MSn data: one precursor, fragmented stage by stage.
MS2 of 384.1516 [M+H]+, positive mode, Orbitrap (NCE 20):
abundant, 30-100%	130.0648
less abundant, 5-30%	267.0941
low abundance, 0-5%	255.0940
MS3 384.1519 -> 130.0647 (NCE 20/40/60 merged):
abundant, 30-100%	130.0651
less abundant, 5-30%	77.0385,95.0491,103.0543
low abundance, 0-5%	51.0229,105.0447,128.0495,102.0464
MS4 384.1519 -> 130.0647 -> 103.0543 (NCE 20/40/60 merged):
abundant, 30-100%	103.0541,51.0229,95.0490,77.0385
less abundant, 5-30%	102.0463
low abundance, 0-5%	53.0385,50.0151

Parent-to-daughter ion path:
C21H20F2N3O2+ -(C12H12F2N2O2)-> C9H8N+ -(CHN)-> C8H7+
Q: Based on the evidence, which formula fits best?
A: C21H19F2N3O2
Q: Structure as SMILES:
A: CN(Cc1cc2ccccc2[nH]1)C(=O)C1CC(=O)N(c2c(F)cccc2F)C1
